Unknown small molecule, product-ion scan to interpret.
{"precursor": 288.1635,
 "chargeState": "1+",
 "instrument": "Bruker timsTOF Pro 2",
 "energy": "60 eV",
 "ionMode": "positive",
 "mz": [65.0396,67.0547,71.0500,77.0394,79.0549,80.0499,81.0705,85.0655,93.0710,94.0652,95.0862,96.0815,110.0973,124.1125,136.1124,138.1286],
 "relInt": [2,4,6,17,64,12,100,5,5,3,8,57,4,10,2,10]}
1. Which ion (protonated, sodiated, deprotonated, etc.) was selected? [M+H]+
2. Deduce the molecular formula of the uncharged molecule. C14H25NO3S
3. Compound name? 2-methyl-1-[(oxolan-2-yl)methanesulfonyl]-octahydro-1H-indole
4. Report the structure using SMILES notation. CC1CC2CCCCC2N1S(=O)(=O)CC1CCCO1
